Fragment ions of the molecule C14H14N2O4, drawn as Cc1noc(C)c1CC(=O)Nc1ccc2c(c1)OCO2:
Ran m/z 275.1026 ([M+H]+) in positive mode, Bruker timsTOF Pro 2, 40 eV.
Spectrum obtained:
n  m/z  I
1  70.065  6
2  80.013  3
3  106.029  8
4  108.045  2
5  109.029  4
6  110.060  7
7  112.076  6
8  136.040  100
9  145.041  3
10  162.056  3
11  188.070  4
